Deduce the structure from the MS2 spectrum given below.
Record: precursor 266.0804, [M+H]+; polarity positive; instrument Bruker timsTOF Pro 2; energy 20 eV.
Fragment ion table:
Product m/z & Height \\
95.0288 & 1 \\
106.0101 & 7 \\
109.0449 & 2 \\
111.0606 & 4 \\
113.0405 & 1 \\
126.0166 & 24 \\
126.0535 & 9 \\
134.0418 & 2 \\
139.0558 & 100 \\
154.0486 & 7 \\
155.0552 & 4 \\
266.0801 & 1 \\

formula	C11H11F4NO2
smiles	CC(Oc1cccc(F)c1)C(=O)NCC(F)(F)F
